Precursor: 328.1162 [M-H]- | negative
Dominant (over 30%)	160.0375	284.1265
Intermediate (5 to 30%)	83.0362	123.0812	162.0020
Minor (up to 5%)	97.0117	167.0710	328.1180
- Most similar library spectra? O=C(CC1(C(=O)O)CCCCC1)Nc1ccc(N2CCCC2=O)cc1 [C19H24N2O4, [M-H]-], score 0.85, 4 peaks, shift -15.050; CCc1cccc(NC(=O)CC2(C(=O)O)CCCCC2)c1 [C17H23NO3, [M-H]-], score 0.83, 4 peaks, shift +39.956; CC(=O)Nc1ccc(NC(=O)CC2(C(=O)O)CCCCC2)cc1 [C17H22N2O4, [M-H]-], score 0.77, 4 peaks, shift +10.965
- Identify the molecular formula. C16H18F3NO3
- Precursor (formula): C16H17F3NO3-
- Fragmentation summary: 284.1265 C15H17F3NO-, 160.0375 C7H5F3N-, 123.0812 C8H11O-
- Which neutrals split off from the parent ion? CO2 (carbon dioxide) to 284.1265
- Annotation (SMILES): O=C(O)CC1(CC(=O)Nc2ccc(C(F)(F)F)cc2)CCCC1
- MS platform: Orbitrap ID-X
- Collision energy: 45% (normalized)
